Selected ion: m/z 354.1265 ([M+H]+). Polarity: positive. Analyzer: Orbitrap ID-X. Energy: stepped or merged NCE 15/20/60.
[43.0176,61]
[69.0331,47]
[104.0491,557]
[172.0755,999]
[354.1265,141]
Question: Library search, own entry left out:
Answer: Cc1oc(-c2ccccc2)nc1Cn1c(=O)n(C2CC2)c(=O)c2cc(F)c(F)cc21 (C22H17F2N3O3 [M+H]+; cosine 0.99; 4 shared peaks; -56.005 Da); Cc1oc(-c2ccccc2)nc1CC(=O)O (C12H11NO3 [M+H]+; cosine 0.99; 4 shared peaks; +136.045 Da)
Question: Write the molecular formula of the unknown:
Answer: C19H19N3O2S
Question: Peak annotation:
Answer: 172.0755 C11H10NO+
Question: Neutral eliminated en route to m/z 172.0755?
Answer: C8H10N2OS
Question: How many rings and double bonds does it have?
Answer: 12
Question: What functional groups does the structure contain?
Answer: thioether; benzene ring; pyrimidine
Question: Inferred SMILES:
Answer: Cc1oc(-c2ccccc2)nc1CSc1nc(=O)c2c([nH]1)CCCC2
